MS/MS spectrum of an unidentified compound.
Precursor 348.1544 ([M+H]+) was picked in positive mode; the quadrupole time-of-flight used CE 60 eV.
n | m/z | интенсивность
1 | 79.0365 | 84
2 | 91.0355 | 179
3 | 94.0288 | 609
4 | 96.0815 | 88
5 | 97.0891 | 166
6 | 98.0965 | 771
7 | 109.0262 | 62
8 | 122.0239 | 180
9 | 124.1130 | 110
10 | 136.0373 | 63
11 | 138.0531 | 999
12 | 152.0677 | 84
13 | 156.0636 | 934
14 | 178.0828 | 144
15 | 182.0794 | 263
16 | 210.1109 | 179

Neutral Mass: 347.1457
Fragments: 210.1109 C9H15F3NO+, 182.0794 C7H11F3NO+, 156.0636 C5H9F3NO+, 138.0531 C5H7F3N+, 122.0239 C6H4NO2+, 98.0965 C6H12N+, 94.0288 C5H4NO+, 91.0355 C4H5F2+
Formula: C15H20F3N3O3
Smiles: CC(O)(CN1CCC(Oc2ccnc(C(N)=O)c2)CC1)C(F)(F)F
